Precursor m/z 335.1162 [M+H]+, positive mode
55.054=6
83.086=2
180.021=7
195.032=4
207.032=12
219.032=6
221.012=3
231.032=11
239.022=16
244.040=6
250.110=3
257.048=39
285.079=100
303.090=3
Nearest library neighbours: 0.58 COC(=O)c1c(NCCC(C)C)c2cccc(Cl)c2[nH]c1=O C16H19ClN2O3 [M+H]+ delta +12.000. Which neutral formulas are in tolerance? C17H19ClN2O3 (+1.5 ppm), C15H24ClO4P (-3.4 ppm), C11H14N10OS (+4.9 ppm); 38 CHNOPSFCl formulas within 5 ppm. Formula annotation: C17H19ClN2O3. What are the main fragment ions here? 285.079 C16H14ClN2O+; 257.048 C14H10ClN2O+; 239.022 C10H8ClN2O3+. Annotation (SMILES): c1(C(=O)OC)c(NC2CCCCC2)c2cccc(Cl)c2[nH]c1=O. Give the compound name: METHYL 8-CHLORO-4-(CYCLOHEXYLAMINO)-2-OXO-1,2-DIHYDROQUINOLINE-3-CARBOXYLATE. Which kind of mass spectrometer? Orbitrap ID-X. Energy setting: 60% (normalized).
